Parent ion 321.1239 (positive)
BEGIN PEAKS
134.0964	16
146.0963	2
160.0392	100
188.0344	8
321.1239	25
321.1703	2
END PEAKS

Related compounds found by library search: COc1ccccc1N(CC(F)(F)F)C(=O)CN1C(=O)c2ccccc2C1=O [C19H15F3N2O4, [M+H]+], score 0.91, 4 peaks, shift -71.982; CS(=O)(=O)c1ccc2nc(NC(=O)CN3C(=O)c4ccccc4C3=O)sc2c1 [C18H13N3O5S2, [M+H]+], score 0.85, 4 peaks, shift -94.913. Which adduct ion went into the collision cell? [M+H]+. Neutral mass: 320.1161. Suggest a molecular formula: C19H16N2O3. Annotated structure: C1Cc2ccccc2N(C(=O)CN2C(=O)c3ccccc3C2=O)C1. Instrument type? Orbitrap ID-X. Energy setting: 20% (normalized).
